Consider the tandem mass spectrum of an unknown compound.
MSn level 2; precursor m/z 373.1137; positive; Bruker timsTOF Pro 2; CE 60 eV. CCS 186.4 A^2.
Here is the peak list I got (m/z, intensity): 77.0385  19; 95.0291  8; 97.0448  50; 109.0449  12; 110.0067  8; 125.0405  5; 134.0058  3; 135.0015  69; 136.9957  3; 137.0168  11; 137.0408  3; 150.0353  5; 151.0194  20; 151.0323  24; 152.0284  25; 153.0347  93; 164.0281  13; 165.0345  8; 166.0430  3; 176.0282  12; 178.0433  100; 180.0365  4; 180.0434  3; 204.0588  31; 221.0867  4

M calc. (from [M+H]+): 373.1137 - 1.0073 = 372.1064 Da
Accurate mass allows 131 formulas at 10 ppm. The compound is C18H17FN4O2S (+2.1 ppm, 12 rings plus double bonds).
MS2 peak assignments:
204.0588 C10H10N3S+, loss of C8H8FNO2
178.0433 C8H8N3S+, loss of C10H10FNO2
153.0347 C8H6FO2+, loss of C10H12N4S
135.0015 C6H3N2S+, loss of C12H15FN2O2
97.0448 C6H6F+, loss of C12H12N4O2S
Substructures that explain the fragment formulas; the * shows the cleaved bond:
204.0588 *CCN(CC*)c1ncnc2sccc12
153.0347 *Cc1ccc(F)cc1C(=O)O
135.0015 *c1ncnc2sccc12
97.0448 *c1ccc(F)cc1*
Annotation: O=C(O)c1cc(F)ccc1CN1CCN(c2ncnc3sccc23)CC1, C18H17FN4O2S
